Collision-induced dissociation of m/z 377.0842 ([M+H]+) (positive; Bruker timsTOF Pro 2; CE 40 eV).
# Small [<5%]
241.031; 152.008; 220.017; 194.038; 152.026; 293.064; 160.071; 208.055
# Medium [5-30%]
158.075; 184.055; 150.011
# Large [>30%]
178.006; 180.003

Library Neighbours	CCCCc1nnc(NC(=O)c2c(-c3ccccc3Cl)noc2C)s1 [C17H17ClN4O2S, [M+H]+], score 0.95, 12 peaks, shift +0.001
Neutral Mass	376.0761
Formula	C17H17ClN4O2S
Smiles	Cc1onc(-c2ccccc2Cl)c1C(=O)Nc1nnc(CC(C)C)s1
Name	3-(2-chlorophenyl)-5-methyl-N-[5-(2-methylpropyl)-1,3,4-thiadiazol-2-yl]-1,2-oxazole-4-carboxamide
